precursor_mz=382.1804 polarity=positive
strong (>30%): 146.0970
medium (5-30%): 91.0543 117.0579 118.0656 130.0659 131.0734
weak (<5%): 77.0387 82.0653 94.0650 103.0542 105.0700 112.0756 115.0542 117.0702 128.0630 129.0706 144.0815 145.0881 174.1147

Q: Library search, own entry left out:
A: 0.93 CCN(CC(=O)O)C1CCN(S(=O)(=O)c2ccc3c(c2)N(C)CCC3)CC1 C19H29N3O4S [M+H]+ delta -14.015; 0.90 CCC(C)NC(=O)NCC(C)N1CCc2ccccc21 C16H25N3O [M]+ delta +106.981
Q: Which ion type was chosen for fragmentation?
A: [M+H]+
Q: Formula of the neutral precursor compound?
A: C18H27N3O4S
Q: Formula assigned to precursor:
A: C18H28N3O4S+
Q: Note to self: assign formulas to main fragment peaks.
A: 146.0970 C10H12N+; 144.0815 C10H10N+; 131.0734 C9H9N+; 130.0659 C9H8N+; 118.0656 C8H8N+; 117.0579 C8H7N+; 91.0543 C7H7+; 82.0653 C5H8N+
Q: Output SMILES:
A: CN1CCCc2ccc(S(=O)(=O)N3CCC(C(=O)NCCO)CC3)cc21
Q: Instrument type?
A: Bruker timsTOF Pro 2
Q: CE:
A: 60 eV
Q: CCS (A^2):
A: 187.4
